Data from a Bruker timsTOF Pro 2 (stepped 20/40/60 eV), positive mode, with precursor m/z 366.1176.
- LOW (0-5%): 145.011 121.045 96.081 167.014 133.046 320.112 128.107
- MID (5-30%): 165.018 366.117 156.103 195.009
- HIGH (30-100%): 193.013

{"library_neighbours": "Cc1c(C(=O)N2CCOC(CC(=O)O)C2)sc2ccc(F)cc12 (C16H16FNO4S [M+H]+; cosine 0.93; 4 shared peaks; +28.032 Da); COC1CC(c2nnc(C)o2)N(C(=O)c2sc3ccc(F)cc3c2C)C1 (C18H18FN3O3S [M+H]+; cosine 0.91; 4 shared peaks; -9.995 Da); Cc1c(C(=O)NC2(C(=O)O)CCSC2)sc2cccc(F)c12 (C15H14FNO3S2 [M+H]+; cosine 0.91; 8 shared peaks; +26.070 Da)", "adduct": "[M+H]+", "neutral_mass": "365.1097", "candidate_formulas": "C18H20FNO4S (+1.7 ppm), C18H15N5O4 (-5.7 ppm), C22H12FN5 (+7.3 ppm), C11H12F5N9 (-8.9 ppm); 100 CHNOPSFCl formulas within 10 ppm", "formula": "C18H20FNO4S", "fragments": "193.013 C10H6FOS+, 165.018 C8H5O4+, 156.103 C8H14NO2+", "smiles": "C1CC(COC)(C(=O)O)CCN1C(=O)c1sc2cc(F)ccc2c1C"}
